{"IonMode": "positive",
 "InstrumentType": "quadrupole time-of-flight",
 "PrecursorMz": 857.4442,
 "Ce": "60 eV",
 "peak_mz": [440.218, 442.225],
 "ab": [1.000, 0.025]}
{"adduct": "[2M+Na]+", "formula": "C22H31N3O5"}
